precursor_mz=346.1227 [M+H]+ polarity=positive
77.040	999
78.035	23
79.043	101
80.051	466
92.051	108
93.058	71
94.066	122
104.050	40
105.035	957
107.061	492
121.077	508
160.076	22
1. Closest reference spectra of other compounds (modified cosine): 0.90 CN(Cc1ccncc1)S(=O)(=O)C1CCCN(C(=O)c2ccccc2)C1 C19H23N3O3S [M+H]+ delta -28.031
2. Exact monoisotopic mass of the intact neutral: 345.1147
3. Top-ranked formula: C17H19N3O3S
4. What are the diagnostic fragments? 105.035 = benzoyl; 77.040 = phenyl
5. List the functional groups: amide; sulfonamide; benzene ring; pyridine
6. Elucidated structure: CN(Cc1ccncc1)S(=O)(=O)C1CN(C(=O)c2ccccc2)C1
7. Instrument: Bruker timsTOF Pro 2
8. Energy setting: 60 eV
9. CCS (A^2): 177.4
